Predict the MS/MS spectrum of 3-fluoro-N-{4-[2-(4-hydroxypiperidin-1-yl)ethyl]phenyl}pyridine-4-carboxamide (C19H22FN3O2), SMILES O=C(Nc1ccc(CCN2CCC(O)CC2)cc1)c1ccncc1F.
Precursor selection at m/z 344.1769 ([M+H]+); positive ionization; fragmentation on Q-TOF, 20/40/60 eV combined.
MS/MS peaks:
77.039 6 C6H5+
91.054 6 C7H7+
93.070 6 C7H9+
96.025 20 C5H3FN+
98.040 7 C5H5FN+
103.054 7 C8H7+
121.065 45
124.020 51 C6H3FNO+
223.087 4 C14H11N2O+
243.093 41 C14H12FN2O+
326.167 16 C19H21FN3O+
344.177 100 C19H23FN3O2+
